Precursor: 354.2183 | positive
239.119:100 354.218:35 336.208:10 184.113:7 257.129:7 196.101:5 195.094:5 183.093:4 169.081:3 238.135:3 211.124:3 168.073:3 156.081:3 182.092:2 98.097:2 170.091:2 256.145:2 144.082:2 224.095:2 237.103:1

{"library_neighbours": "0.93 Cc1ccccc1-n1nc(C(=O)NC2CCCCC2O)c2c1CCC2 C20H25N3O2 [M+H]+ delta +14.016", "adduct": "[M+H]+", "neutral_mass": "353.2103", "candidate_formulas": "C21H27N3O2 (+2.0 ppm), C16H28ClN7 (+4.4 ppm), C15H29F2N3O4 (-4.5 ppm), C18H28F5N (-9.0 ppm); 31 CHNOPSFCl formulas within 10 ppm", "formula": "C21H27N3O2", "fragments": "336.208 C21H26N3O+; 239.119 C15H15N2O+; 196.101 C13H12N2+", "smiles": "Cc1ccc(-n2nc(C(=O)NC3CCCCC3O)c3c2CCC3)c(C)c1", "instrument": "Bruker timsTOF Pro 2", "collision_energy": "20/40/60 eV combined", "ccs": "194.9"}
